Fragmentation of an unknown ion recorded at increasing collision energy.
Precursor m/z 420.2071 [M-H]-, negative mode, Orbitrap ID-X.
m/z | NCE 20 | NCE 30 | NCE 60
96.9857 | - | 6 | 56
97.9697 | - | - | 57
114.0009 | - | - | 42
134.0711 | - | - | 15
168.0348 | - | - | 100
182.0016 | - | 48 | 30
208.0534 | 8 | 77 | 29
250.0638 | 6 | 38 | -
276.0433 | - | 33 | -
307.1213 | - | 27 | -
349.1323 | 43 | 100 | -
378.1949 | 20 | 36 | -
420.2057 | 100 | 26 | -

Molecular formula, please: C20H31N5O3S. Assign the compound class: Organonitrogen compounds / N-arylamides. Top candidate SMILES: C(C)CCNC(=O)C1CCN(c2nc(NC(C)=O)c(C(=O)N3CCCC3)s2)CC1. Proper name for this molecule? N-BUTYL-1-[4-ACETAMIDO-5-(PYRROLIDINE-1-CARBONYL)-1,3-THIAZOL-2-YL]PIPERIDINE-4-CARBOXAMIDE.
